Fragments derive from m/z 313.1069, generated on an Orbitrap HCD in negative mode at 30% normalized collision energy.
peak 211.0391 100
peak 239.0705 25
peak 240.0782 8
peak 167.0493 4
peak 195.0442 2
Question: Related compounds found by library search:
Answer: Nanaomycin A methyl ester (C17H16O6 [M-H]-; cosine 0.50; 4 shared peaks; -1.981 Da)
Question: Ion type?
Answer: [M-H]-
Question: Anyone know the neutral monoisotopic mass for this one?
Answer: 314.1154
Question: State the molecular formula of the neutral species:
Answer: C18H18O5
Question: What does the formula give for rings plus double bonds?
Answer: 10
Question: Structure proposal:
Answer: CCOc1ccc(C(=O)c2ccccc2C(=O)O)cc1OCC
Question: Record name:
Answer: 2-(3,4-diethoxybenzoyl)benzoic Acid
